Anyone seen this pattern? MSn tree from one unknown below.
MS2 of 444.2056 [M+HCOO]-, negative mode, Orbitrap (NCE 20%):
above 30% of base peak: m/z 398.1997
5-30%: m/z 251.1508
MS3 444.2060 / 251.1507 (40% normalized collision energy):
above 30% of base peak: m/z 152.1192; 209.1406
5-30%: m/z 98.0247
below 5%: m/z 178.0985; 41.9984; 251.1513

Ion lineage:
C22H27FN5O4-, minus C10H8FNO2 gives C12H19N4O2-
Assigned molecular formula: C21H26FN5O2
Give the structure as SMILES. CC(=O)NC(Cc1c[nH]c2cc(F)ccc12)C(=O)Nc1cc(CC(C)(C)C)[nH]n1
Proposed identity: N-[3-(2,2-dimethylpropyl)-1H-pyrazol-5-yl]-2-acetamido-3-(6-fluoro-1H-indol-3-yl)propanamide
